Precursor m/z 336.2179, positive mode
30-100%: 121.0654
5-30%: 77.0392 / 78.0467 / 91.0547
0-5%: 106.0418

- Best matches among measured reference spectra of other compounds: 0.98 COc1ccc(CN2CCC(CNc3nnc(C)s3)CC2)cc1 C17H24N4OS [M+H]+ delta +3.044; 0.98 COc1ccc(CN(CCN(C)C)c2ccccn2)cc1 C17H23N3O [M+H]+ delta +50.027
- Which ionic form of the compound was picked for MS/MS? [M+H]+
- Formula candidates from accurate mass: C12H29N7O2S (+0.8 ppm), C19H29NO4 (+2.9 ppm), C13H30N5O3P (+6.0 ppm), C20H30FNS (+6.9 ppm); 17 CHNOPSFCl formulas within 10 ppm
- Composition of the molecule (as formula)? C19H29NO4
- PRECURSOR_FORMULA: C19H30NO4+
- Which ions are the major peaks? 121.0654 C8H9O+; 106.0418 C7H6O+; 91.0547 C7H7+; 78.0467 C6H6+; 77.0392 C6H5+
- Best-matching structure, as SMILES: COc1ccc(COCC(O)CN2CCOC3CCCCC32)cc1
- Instrument: Bruker timsTOF Pro 2
- Which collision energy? 60 eV
- Collision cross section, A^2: 174.4
